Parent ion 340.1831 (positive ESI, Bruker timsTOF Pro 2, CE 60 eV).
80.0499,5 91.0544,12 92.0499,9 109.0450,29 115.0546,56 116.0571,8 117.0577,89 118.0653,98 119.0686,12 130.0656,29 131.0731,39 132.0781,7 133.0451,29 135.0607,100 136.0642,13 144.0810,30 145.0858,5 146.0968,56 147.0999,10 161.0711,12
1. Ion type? [M+H]+
2. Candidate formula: C20H22FN3O
3. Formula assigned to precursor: C20H23FN3O+
4. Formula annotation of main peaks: 135.0607 C9H8F+, 118.0653 C8H8N+, 117.0577 C8H7N+
5. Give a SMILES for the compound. O=C(NCC1(c2ccccn2)CCC1)NC1CCc2cc(F)ccc21
